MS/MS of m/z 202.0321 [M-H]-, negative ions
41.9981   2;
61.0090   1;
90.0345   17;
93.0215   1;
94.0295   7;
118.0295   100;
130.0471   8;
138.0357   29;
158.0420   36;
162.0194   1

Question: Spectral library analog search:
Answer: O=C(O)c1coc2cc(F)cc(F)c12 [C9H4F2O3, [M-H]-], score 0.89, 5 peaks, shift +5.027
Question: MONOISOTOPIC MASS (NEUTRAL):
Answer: 203.0394
Question: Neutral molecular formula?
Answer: C8H7F2NO3
Question: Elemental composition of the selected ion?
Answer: C8H6F2NO3-
Question: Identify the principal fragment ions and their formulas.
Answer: 158.0420 C7H6F2NO-, 138.0357 C7H5FNO-, 130.0471 C6H6F2N-, 118.0295 C7H4NO-, 90.0345 C6H4N-
Question: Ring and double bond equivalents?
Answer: 5
Question: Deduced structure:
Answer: O=C(O)c1ccn(CC(F)F)c(=O)c1
Question: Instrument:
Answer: Orbitrap ID-X
Question: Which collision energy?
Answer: NCE 30%
